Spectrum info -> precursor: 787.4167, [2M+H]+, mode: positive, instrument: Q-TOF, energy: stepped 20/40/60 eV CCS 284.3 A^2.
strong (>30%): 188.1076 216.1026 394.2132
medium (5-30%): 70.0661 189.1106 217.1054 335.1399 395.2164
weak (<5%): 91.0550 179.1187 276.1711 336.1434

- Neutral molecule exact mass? 393.2052
- Empirical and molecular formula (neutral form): C23H27N3O3
- Main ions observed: 394.2132 C23H28N3O3+, 216.1026 C13H14NO2+, 188.1076 C12H14NO+
- Which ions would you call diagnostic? 70.0661 = pyrrolinium (proline/pyrrolidine immonium)
- How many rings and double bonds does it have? 12
- Functional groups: amide; benzene ring; pyrrolidine
- SMILES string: C1CCN(C(=O)Cc2ccccc2)C1C(=O)Nc1ccc(C(=O)NC(C)C)cc1
